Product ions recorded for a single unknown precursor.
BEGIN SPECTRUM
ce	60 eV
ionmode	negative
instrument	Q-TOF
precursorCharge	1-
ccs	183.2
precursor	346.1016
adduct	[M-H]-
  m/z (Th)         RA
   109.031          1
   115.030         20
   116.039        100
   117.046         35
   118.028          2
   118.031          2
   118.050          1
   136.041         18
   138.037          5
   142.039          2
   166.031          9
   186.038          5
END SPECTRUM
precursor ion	C17H14F2N3O3-
fragments	186.038 C8H6F2NO2-; 166.031 C8H5FNO2-; 115.030 C7H3N2-
formula	C17H15F2N3O3
smiles	n1c[nH]c2ccc(C(=O)NCc3ccc(OC(F)F)c(OC)c3)cc12
